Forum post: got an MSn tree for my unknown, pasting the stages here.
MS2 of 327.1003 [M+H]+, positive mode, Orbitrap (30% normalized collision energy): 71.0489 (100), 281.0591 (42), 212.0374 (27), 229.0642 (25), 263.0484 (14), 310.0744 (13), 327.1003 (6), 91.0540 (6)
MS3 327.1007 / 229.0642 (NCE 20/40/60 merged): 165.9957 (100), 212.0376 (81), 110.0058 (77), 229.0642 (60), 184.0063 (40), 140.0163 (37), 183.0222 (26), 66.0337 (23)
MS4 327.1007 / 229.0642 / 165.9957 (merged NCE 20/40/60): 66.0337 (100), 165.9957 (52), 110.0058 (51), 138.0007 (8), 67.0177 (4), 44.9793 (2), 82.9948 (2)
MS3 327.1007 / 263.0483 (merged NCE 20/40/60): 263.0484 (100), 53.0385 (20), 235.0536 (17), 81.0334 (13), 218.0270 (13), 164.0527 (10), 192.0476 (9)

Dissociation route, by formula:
C14H19N2O5S+, minus C5H6O2 gives C9H13N2O3S+, minus C2H9NO gives C7H4NO2S+
C14H19N2O5S+, minus C2H8O2 gives C12H11N2O3S+
Formula	C14H18N2O5S
Smiles	CCOC(=O)c1sc(NC(=O)C2CCCO2)c(C(N)=O)c1C
Name	ethyl 4-carbamoyl-3-methyl-5-[(tetrahydrofuran-2-ylcarbonyl)amino]thiophene-2-carboxylate
